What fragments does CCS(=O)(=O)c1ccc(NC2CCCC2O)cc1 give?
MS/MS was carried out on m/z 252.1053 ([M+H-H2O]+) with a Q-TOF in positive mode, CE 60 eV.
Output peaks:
# m/z	intensità	assegnazione
130.0653	1000	C9H8N+
117.0578	522	C8H7N+
91.0546	349
158.0965	330	C11H12N+
159.1038	275	C11H13N+
143.0736	270	C10H9N+
77.0381	118	C6H5+
107.0496	85
Ion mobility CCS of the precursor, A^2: 163.8
